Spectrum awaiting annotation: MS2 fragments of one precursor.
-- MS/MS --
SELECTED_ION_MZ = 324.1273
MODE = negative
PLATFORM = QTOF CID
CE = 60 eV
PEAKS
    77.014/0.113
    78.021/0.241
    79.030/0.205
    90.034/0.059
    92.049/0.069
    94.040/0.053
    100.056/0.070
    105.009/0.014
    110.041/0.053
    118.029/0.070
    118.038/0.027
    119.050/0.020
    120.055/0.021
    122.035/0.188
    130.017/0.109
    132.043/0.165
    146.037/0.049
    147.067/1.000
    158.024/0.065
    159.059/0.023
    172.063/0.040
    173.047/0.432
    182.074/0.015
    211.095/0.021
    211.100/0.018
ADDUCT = [M-H]-
NEUTRAL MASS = 325.1350
PRECURSOR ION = C14H16F2N5O2-
FRAGMENTS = 173.047 C8H5N4O-; 147.067 C7H7N4-; 79.030 C4H3N2-; 78.021 C4H2N2-; 77.014 C4HN2-
FORMULA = C14H17F2N5O2
RDBE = 8
GROUPS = alcohol; urea; pyridine; piperidine
SMILES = Cc1nc2ccc(NC(=O)N3CCC(F)(F)C(CO)C3)cn2n1
